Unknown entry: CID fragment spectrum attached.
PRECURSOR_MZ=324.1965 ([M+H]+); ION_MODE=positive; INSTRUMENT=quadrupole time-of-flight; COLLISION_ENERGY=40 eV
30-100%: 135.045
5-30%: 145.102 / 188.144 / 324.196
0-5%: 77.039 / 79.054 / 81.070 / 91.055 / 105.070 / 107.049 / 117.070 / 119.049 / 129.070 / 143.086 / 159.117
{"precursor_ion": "C21H26NO2+", "fragments": "188.144 C13H18N+; 145.102 C11H13+; 135.045 C8H7O2+; 91.055 C7H7+", "diagnostic_ions": "91.055 = benzyl/tropylium, 77.039 = phenyl", "formula": "C21H25NO2", "smiles": "CC1(c2ccccc2)CCCN(Cc2cccc(C(=O)O)c2)CC1", "name": "3-[(4-methyl-4-phenylazepan-1-yl)methyl]benzoic acid"}
